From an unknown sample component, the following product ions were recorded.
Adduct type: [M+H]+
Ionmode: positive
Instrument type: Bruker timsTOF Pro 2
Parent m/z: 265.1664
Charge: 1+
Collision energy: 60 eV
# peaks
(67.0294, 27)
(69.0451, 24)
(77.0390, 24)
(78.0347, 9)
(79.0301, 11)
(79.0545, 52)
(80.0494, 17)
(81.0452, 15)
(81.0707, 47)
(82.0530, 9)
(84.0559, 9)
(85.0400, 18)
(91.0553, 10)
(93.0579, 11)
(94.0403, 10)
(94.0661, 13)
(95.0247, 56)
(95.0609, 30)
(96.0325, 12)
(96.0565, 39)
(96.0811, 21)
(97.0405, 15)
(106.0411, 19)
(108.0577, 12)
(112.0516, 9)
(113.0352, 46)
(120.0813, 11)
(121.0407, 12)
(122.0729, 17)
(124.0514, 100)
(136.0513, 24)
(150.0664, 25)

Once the [M+H]+ adduct is accounted for, M = 265.1664 - 1.0073 = 264.1591 Da.
Within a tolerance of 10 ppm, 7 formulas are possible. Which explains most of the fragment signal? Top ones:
C13H20N4O2 +1.9 ppm, 100%
C11H25N2O3P -4.4 ppm, 30%
C8H21ClN8 +5.1 ppm, 45%
Fragment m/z 97.0405 (C4H5N2O+) is derivable from C13H20N4O2 only; C8H21ClN8 lacks the atoms for it.
The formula C13H20N4O2 best accounts for the observed fragments, at +1.9 ppm and RDBE 6.
What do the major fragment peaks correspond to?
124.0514 C5H6N3O+, loss of C8H15NO
96.0565 C4H6N3+, loss of C9H15NO2
95.0609 C5H7N2+, loss of C8H14N2O2
95.0247 C4H3N2O+, loss of C9H18N2O
81.0707 C6H9+, loss of C7H12N4O2
79.0545 C6H7+, loss of C7H14N4O2
67.0294 C3H3N2+, loss of C10H18N2O2
Top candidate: 1-(6-ethoxypyrazin-2-yl)-6-methylpiperidine-3-carboxamide, C13H20N4O2, SMILES CCOc1cncc(N2CC(C(N)=O)CCC2C)n1
